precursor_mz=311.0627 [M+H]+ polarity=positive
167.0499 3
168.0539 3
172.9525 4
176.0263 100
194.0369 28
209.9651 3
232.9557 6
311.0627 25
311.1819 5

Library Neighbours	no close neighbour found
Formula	C14H15ClN2O2S
Precursor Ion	C14H16ClN2O2S+
Smiles	O=S1(=O)CCC(NCc2ccc(Cl)c3cccnc23)C1
Instrument	Orbitrap ID-X
Collision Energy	20% (normalized)
